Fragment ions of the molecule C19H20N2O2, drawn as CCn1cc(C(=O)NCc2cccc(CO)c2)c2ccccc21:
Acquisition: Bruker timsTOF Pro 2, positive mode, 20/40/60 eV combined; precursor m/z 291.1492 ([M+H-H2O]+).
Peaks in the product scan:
172.076=1000 C11H10NO+ / 291.149=349 C19H19N2O+ / 144.045=329 C9H6NO+ / 116.050=270 C8H6N+ / 248.144=194 / 146.061=151 C9H8NO+ / 234.128=114 / 218.097=93 / 263.118=85 C17H15N2O+ / 89.039=81 C7H5+ / 204.080=77 / 262.120=67
CCS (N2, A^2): 169.9
